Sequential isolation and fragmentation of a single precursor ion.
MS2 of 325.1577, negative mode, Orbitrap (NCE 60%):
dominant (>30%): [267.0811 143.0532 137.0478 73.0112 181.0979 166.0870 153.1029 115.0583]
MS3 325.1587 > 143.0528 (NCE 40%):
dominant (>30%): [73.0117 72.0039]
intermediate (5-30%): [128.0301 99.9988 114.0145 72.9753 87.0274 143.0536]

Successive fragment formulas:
C16H25N2O3S- -(C9H14N2O2)-> C7H11OS-
1. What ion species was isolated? [M-H]-
2. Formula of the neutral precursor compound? C16H26N2O3S
3. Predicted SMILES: CCC1SC(CC)C(=O)N(CC(=O)NC2CCCCC2)C1=O
